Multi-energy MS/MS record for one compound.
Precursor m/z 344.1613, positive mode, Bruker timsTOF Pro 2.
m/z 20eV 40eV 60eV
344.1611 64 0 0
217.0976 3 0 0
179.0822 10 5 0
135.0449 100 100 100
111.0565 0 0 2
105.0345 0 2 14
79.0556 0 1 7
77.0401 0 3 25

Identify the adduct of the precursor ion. [M+H]+. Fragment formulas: 135.0449 C8H7O2+; 105.0345 C7H5O+; 77.0401 C6H5+. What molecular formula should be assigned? C18H21N3O4. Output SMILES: O1COc2ccc(CN(C)C(=O)C3CCOC3c3nccn3C)cc21.
